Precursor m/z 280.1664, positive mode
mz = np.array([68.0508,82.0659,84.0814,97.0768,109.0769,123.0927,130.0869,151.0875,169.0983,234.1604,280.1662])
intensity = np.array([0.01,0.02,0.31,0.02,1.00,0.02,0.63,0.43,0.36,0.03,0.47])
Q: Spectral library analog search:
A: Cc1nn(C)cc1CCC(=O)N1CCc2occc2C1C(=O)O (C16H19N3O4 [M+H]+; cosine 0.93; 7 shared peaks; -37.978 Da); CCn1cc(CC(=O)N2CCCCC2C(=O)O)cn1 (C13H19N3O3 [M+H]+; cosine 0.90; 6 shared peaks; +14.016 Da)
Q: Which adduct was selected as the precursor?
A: [M+H]+
Q: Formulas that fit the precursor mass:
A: C14H21N3O3 (+3.0 ppm), C13H26ClNO3 (-3.6 ppm), C12H18FN7 (-5.9 ppm), C8H22N7O2P (+6.7 ppm); 12 CHNOPSFCl formulas within 10 ppm
Q: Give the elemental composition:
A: C14H21N3O3
Q: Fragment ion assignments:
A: 151.0875 C8H11N2O+; 130.0869 C6H12NO2+; 109.0769 C6H9N2+; 84.0814 C5H10N+
Q: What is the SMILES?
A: Cc1nn(C)cc1CCC(=O)N1CCCCC1C(=O)O
Q: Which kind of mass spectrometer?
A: Bruker timsTOF Pro 2
Q: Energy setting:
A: stepped 20/40/60 eV
Q: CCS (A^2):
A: 162.6
